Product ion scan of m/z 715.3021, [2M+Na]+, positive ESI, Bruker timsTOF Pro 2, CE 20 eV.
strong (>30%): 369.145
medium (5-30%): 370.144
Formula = C16H22N6OS
